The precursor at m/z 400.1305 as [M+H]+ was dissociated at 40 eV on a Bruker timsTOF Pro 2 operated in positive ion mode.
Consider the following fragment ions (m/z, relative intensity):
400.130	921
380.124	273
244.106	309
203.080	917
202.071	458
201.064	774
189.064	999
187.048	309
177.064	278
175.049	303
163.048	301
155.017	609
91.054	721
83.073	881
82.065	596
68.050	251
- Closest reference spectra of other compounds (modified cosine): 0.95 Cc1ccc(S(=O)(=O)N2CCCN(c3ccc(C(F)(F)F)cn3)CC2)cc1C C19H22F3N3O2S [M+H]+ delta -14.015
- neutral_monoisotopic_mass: 399.1228
- Proposed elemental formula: C18H20F3N3O2S
- Predicted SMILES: Cc1ccc(S(=O)(=O)N2CCCN(c3ccc(C(F)(F)F)cn3)CC2)cc1
